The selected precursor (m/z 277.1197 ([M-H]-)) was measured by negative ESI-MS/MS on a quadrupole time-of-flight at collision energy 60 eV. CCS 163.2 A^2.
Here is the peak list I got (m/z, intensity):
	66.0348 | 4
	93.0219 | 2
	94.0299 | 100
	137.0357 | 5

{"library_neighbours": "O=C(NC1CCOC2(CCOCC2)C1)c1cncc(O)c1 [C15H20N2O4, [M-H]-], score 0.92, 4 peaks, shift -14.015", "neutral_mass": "278.1267", "candidate_formulas": "C14H18N2O4 (+1.1 ppm), C12H23O5P (-4.8 ppm), C9H18F4N2O3 (+5.8 ppm), C12H23FN2S2 (-6.1 ppm); 19 CHNOPSFCl formulas within 10 ppm", "formula": "C14H18N2O4", "smiles": "N1(C(=O)c2ncccc2OC(C)C)CCC(C(=O)O)C1"}
